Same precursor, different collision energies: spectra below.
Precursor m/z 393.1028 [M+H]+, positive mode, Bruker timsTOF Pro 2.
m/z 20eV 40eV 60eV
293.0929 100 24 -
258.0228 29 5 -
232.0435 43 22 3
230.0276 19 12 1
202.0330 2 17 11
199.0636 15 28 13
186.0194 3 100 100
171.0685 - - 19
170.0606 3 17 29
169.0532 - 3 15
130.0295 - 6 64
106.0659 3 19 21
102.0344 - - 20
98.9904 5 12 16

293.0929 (C17H13N2O3+) is most intense at low collision energy but is overtaken by 186.0194 (C10H4NO3+) at high collision energy.
Q: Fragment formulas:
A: 293.0929 C17H13N2O3+, 186.0194 C10H4NO3+, 130.0295 C8H4NO+, 106.0659 C7H8N+, 102.0344 C7H4N+
Q: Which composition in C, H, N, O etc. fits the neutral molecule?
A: C20H16N4O3S
Q: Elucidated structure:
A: Cc1ccc(NC(=O)c2oc3ccccc3c2NC(=O)c2snnc2C)cc1
